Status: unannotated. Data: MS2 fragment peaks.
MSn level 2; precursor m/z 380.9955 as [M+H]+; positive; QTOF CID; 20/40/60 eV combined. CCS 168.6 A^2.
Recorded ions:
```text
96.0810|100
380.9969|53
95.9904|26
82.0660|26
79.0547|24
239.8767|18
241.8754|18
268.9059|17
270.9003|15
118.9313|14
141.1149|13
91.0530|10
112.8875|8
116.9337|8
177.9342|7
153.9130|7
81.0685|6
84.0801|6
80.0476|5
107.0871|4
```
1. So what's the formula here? C12H17BrN2O3S2
2. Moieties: sulfonamide, pyrrolidine, thiazole, aryl bromide
3. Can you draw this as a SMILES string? Cc1nc(S(=O)(=O)N2CCC3(CCCOC3)C2)sc1Br
